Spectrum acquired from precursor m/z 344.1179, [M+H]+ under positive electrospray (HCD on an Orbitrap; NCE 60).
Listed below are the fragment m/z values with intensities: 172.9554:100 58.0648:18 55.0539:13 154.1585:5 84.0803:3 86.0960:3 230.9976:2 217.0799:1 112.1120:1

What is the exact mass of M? 343.1106
Give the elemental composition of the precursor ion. C17H24Cl2NO2+
Fragment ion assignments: 172.9554 C7H3Cl2O+, 58.0648 C3H8N+, 55.0539 C4H7+
Annotation, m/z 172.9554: C7H3Cl2O+
Proposed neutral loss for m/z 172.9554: C10H21NO
Signature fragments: 84.0803 = tetrahydropyridinium (piperidine type)
Give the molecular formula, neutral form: C17H23Cl2NO2
Double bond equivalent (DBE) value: 6
Structural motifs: ester, tertiary amine, benzene ring, piperidine, aryl chloride
Predicted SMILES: CC(CN1C(C)CCCC1C)OC(=O)c1ccc(Cl)cc1Cl
